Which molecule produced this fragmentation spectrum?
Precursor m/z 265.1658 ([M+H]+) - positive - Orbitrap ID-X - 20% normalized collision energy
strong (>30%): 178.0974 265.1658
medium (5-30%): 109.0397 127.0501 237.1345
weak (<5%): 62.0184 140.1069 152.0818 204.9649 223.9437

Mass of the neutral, [M+H]+ basis: 265.1658 - 1.0073 = 264.1585 Da
Mass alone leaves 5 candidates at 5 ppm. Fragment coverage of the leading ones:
C13H20N4O2 -0.4 ppm, 97%
C13H28OS2 +1.4 ppm, 17%
C8H21ClN8 +2.9 ppm, 54%
C12H24O6 +4.7 ppm, 0%
C10H21FN4O3 -4.7 ppm, 2%
The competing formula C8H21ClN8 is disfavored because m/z 140.1069, explained by C13H20N4O2 as C8H14NO+, is not a subformula ion of it.
Top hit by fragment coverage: C13H20N4O2 [-0.4 ppm, RDBE 6]
The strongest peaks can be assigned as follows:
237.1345 C11H17N4O2+, loss of ethylene (C2H4)
178.0974 C9H12N3O+, loss of morpholine (C4H9NO)
140.1069 C8H14NO+, loss of C5H7N3O
109.0397 C5H5N2O+, loss of C8H16N2O
With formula C13H20N4O2, the structure that explains the spectrum is Cn1ccc(C(=O)N2CCC(N3CCOCC3)C2)n1.
